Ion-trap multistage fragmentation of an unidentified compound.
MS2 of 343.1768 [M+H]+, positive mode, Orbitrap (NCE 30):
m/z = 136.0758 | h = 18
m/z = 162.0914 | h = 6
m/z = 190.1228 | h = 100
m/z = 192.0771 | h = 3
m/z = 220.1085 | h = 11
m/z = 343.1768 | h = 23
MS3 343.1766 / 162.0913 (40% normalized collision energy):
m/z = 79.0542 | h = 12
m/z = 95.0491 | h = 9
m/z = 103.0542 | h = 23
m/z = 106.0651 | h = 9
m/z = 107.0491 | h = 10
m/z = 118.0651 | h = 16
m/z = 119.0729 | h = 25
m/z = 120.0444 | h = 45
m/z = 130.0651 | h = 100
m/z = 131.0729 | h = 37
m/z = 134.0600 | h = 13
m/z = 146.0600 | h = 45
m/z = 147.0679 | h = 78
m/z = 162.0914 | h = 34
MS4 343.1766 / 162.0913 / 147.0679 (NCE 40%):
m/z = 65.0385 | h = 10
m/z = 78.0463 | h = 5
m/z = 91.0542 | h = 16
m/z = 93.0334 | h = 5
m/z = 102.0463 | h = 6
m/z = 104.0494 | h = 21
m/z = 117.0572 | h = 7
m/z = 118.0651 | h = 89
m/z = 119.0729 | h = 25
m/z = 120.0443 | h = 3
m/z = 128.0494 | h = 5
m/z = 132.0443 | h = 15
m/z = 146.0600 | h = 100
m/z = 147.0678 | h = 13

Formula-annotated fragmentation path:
C18H23N4O3+, minus C8H11N3O2 gives C10H12NO+, minus CH3 gives C9H9NO+
Q: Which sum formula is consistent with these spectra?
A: C18H22N4O3
Q: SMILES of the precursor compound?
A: COc1ccccc1N1CCC(NC(=O)c2ccc(=O)n(C)n2)CC1
